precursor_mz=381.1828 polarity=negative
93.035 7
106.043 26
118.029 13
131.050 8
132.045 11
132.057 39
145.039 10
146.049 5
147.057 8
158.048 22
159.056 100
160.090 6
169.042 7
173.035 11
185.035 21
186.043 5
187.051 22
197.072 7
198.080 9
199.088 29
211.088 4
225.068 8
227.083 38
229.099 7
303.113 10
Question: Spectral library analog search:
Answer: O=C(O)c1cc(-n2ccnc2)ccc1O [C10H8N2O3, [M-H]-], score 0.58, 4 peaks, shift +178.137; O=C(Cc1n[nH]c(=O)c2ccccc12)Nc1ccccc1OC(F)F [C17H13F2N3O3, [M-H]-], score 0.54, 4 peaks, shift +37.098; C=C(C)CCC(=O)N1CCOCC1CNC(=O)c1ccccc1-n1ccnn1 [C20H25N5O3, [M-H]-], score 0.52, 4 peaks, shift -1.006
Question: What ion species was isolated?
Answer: [M-H]-
Question: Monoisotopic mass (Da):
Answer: 382.1893
Question: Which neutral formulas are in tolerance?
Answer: C22H26N2O4 (+2.1 ppm), C15H28F6N2S (+6.1 ppm), C14H27FN4O7 (+9.7 ppm); 72 CHNOPSFCl formulas within 10 ppm
Question: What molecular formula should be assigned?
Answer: C22H26N2O4
Question: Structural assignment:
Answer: COC(=O)Nc1cccc(C(=O)N2CCC(Cc3ccc(OC)cc3)CC2)c1
Question: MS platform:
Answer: Bruker timsTOF Pro 2
Question: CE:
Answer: 60 eV
Question: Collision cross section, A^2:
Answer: 197.1
